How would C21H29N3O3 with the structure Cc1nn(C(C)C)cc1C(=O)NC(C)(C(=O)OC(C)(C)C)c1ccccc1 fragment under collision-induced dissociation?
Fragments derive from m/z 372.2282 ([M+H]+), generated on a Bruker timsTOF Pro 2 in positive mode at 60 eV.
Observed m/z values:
77.040 4
83.062 27
85.041 5
103.055 47
105.071 3
109.040 100
120.082 52
121.070 12
126.067 50
146.061 3
211.087 10
228.115 4
CCS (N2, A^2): 202.9
